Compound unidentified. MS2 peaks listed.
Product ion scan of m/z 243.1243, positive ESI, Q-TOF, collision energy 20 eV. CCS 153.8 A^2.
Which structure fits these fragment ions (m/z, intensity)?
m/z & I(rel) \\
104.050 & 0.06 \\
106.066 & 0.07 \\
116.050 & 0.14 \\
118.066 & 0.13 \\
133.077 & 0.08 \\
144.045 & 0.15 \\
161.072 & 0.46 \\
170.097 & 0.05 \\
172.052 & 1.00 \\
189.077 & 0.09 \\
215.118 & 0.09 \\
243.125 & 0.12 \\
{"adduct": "[M+H]+", "formula": "C13H14N4O", "name": "N-(cyclopropylmethyl)-5-phenyl-1H-1,2,3-triazole-4-carboxamide", "smiles": "O=C(NCC1CC1)c1nn[nH]c1-c1ccccc1"}
